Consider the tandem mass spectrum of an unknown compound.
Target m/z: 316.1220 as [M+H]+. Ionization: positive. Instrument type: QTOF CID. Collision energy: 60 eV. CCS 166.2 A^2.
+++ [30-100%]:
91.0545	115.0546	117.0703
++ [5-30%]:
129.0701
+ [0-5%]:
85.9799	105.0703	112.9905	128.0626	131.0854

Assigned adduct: [M+H]+. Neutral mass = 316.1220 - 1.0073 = 315.1147 Da.
formula_candidates=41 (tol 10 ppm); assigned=C17H18ClN3O; error=+2.8 ppm; rdbe=10
Annotated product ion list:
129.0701 C10H9+, loss of C7H10ClN3O
117.0703 C9H9+, loss of C8H10ClN3O
115.0546 C9H7+, loss of C8H12ClN3O
112.9905 C4H2ClN2+, loss of C13H17NO
91.0545 C7H7+, loss of C10H12ClN3O; benzyl/tropylium
Which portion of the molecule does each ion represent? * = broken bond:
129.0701 *C1CCCc2ccccc21
117.0703 *CCCc1ccccc1*
115.0546 *CCCc1ccccc1*
112.9905 *c1ncncc1Cl
With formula C17H18ClN3O, the structure that explains the spectrum is CC(NC(=O)c1ncncc1Cl)C1CCCc2ccccc21.
